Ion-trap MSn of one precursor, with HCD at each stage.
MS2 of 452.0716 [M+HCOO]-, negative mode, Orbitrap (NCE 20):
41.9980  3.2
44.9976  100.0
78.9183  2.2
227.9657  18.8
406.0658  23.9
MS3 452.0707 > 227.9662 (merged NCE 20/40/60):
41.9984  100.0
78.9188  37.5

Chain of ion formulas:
C20H23BrNO6- -(C12H16O4)-> C8H7BrNO2-
1. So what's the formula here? C19H22BrNO4
2. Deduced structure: c1cc(OC)cc(C(=O)NCC(OCCO)c2ccc(C)cc2)c1Br
